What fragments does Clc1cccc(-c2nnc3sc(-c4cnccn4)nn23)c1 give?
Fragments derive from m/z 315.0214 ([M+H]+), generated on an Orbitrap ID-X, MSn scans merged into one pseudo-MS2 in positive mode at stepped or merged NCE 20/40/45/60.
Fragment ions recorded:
52.0181	196
75.0228	76	C6H3+
79.0208	33
79.0290	164	C4H3N2+
97.0394	225
101.0130	43
109.0105	46
123.0013	412
129.0100	27
137.0024	27
138.0103	151
139.0055	43
141.0129	38
153.0098	106
157.0107	20
315.0211	999	C13H8ClN6S+
